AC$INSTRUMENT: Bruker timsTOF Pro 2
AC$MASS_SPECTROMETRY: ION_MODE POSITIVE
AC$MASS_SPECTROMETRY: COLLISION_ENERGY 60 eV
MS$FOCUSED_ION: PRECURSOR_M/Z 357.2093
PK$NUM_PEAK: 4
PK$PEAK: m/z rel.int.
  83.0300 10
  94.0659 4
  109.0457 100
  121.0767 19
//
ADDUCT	[M+H]+
FORMULA	C20H25FN4O
GROUPS	amide, tertiary amine, benzene ring, piperidine, pyrazole, aryl fluoride
SMILES	O=C(NC1CCN(Cc2ccc(F)cc2)CC1)C1CCCc2[nH]ncc21
